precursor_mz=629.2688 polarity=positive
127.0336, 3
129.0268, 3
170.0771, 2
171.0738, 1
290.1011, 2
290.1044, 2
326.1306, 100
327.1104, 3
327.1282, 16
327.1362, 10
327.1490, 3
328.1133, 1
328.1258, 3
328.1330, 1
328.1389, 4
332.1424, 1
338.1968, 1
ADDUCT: [2M+Na]+
FORMULA: C16H21N3OS
FRAGMENTS: 326.1306 C16H21N3NaOS+
INSTRUMENT: Bruker timsTOF Pro 2
COLLISION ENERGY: 60 eV
CCS: 253.5
